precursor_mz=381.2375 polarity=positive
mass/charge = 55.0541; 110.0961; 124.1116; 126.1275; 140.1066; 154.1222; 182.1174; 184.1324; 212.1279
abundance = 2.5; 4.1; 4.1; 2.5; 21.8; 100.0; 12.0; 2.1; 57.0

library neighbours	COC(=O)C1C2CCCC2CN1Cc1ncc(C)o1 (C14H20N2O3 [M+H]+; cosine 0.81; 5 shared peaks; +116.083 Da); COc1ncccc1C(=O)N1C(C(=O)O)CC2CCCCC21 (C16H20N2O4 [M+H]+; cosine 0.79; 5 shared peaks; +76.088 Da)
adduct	[M+H]+
candidate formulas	C20H35ClF2O2 (+2.3 ppm), C20H32N2O5 (-2.4 ppm), C16H28N8O3 (+4.7 ppm); 18 CHNOPSFCl formulas within 5 ppm
formula	C20H32N2O5
fragments	212.1279 C11H18NO3+, 154.1222 C9H16NO+, 140.1066 C8H14NO+
smiles	CC1(C)CN(C(=O)COCC(=O)N2CC(C)(C)C3COCC32)C2COCC21
instrument	Orbitrap ID-X
collision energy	60% (normalized)
